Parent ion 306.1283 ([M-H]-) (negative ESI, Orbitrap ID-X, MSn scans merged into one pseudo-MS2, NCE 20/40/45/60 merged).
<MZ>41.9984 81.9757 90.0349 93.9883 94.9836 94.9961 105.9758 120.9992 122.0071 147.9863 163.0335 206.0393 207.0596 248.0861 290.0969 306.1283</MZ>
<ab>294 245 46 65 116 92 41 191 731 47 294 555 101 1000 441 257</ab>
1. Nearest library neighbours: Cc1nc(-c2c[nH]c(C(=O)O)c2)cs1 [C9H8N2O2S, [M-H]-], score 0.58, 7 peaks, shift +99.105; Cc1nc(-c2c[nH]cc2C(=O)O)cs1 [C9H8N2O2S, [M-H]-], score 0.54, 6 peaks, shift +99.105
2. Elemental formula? C15H21N3O2S
3. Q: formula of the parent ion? C15H20N3O2S-
4. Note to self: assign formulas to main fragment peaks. 290.0969 C14H16N3O2S-; 248.0861 C12H14N3OS-; 206.0393 C9H8N3OS-
5. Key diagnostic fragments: 41.9984 = cyanate
6. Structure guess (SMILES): Cc1nc(-c2c[nH]c(C(=O)NC(C)(C)C(C)(C)O)c2)cs1
